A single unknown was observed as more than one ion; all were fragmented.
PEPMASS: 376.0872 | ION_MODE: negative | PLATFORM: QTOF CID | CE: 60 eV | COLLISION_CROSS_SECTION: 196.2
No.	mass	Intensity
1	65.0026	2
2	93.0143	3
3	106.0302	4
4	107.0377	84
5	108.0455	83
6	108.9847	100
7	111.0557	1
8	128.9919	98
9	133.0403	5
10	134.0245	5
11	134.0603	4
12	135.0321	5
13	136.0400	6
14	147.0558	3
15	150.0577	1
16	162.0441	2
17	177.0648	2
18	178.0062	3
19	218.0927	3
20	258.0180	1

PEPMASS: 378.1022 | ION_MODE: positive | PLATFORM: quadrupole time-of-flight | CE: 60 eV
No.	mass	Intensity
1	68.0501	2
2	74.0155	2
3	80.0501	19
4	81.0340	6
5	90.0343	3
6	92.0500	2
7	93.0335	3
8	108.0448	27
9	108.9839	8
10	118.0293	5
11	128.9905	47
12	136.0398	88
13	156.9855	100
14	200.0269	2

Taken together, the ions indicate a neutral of 377.0945 from 376.0872 as [M-H]-; 377.0949 from 378.1022 as [M+H]+.
Give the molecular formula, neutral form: C18H17ClFN3O3. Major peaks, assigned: from the [M-H]- precursor, 136.0400 C7H6NO2-; 134.0245 C7H4NO2-; 128.9919 C6H3ClF-; 108.9847 C6H2Cl-; 108.0455 C6H6NO-. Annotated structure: Cc1cc(=O)[nH]cc1C(=O)N1CCN(C(=O)c2ccc(Cl)cc2F)CC1.
